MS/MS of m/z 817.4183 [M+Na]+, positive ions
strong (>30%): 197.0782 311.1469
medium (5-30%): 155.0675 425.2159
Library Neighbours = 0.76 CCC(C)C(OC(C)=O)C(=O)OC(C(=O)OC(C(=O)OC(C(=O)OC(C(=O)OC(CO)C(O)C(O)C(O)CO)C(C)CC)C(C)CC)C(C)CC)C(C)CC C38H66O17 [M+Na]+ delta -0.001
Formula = C38H66O17
Rdbe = 6
Smiles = CCC(C)C(OC(C)=O)C(=O)OC(C(=O)OC(C(=O)OC(C(=O)OC(C(=O)OCC(O)C(O)C(O)C(O)CO)C(C)CC)C(C)CC)C(C)CC)C(C)CC
Instrument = Orbitrap ID-X
Collision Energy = NCE 60%
